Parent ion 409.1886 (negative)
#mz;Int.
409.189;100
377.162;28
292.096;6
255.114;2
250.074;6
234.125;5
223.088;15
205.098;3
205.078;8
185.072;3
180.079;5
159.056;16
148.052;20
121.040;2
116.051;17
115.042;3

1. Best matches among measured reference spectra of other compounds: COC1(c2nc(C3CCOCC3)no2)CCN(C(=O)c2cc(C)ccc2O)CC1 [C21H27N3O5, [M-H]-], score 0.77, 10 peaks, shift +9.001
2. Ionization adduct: [M-H]-
3. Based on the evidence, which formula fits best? C22H26N4O4
4. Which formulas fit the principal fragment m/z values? 377.162 C21H21N4O3-, 159.056 C9H7N2O-, 116.051 C8H6N-
5. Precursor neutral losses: CH4O (methanol) to 377.162
6. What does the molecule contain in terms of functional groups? amide; methoxy; benzene ring; indole; piperidine
7. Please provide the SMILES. COC1(c2nc(C3CCOCC3)no2)CCN(C(=O)c2cc3ccccc3[nH]2)CC1
8. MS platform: Bruker timsTOF Pro 2
9. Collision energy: 20/40/60 eV combined
10. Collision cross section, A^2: 211.3
